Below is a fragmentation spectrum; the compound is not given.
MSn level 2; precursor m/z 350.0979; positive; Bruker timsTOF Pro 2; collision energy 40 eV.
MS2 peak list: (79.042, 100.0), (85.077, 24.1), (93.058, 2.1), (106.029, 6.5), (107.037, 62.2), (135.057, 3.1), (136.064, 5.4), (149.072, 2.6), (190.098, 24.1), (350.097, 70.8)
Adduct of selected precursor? [M+H]+. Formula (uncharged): C16H16FN3O3S. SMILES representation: O=C(c1ccncc1)N1CCN(S(=O)(=O)c2ccccc2F)CC1.
